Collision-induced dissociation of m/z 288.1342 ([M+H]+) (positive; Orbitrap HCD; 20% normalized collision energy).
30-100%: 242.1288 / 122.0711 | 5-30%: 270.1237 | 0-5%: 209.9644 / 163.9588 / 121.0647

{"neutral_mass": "287.1270", "neutral_losses": "H2O (water) to 270.1237", "formula": "C15H17N3O3", "smiles": "COc1cccc(C(O)C(=O)N2CCc3cn[nH]c3C2)c1"}
